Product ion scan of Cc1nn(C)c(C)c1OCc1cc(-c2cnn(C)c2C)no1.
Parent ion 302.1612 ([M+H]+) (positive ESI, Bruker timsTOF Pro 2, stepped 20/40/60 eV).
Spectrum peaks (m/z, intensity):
<pre>
(122.0722 : 243) C6H8N3+
(125.0714 : 447) C6H9N2O+
(127.0872 : 105) C6H11N2O+
(134.0716 : 343) C7H8N3+
(148.0874 : 515) C8H10N3+
(162.0667 : 334) C8H8N3O+
(177.0900 : 672)
(302.1618 : 1000) C15H20N5O2+
</pre>
